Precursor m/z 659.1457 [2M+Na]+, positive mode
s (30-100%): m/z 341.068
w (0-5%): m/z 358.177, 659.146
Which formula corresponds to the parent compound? C14H14N4O3S
What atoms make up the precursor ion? C28H28N8NaO6S2+
Instrument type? Bruker timsTOF Pro 2
Collision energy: 20 eV
Collision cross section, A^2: 230.1
